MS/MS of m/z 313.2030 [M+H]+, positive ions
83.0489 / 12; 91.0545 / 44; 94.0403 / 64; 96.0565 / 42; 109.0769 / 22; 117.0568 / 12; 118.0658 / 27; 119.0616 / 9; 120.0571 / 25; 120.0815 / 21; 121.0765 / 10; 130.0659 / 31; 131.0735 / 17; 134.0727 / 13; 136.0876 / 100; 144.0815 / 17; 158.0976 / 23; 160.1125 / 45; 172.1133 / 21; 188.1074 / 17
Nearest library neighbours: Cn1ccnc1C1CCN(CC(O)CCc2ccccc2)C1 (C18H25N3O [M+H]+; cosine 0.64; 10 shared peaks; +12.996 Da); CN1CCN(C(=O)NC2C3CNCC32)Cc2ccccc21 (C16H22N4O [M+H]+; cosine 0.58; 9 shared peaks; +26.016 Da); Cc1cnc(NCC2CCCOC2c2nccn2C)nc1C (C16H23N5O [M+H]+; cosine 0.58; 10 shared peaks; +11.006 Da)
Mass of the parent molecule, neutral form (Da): 312.1950
Formulas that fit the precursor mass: C18H24N4O (+2.3 ppm), C14H29FO6 (+2.9 ppm), C13H24F4N4 (+6.5 ppm), C15H30F2O2S (+7.3 ppm); 20 CHNOPSFCl formulas within 10 ppm
From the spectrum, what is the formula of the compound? C18H24N4O
Product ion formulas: 160.1125 C11H14N+, 136.0876 C7H10N3+, 94.0403 C4H4N3+
Proposed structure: CCCn1cc(NC2CCCN(c3ccc(C)cc3)C2=O)cn1
Instrument: Bruker timsTOF Pro 2
CE: 60 eV
Collision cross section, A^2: 183.7
